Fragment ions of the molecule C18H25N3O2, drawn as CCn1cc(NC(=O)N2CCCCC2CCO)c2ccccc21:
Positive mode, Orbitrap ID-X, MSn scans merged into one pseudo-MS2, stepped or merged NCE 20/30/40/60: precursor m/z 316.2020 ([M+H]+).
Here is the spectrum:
Major (> 30 %): 130.1226, 187.0865
Moderate (5–30 %): 55.0542, 67.0542, 84.0807, 95.0855, 117.0573, 128.0706, 158.0476, 159.0554, 161.1074, 316.2020
